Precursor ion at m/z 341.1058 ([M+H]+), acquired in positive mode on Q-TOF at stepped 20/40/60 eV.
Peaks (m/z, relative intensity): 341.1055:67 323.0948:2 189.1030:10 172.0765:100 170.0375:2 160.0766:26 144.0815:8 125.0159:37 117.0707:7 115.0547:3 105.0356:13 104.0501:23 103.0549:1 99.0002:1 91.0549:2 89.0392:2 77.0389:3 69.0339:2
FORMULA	C19H17ClN2O2
SMILES	O=C(Cc1ccccc1Cl)NCCc1coc(-c2ccccc2)n1
